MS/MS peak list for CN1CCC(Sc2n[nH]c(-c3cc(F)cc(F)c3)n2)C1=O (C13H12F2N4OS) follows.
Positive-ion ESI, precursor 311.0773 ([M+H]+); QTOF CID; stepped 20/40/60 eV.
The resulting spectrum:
311.0785 / 1.00 = C13H13F2N4OS+
130.0326 / 0.57 = C5H8NOS+
182.0530 / 0.36 = C8H6F2N3+
98.0604 / 0.29 = C5H8NO+
99.0678 / 0.11
140.0311 / 0.11
214.0249 / 0.04 = C8H6F2N3S+
132.0290 / 0.03
155.0421 / 0.03
73.0107 / 0.03 = C3H5S+
113.0200 / 0.03 = C6H3F2+
86.9900 / 0.02 = C3H3OS+
CCS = 167.0
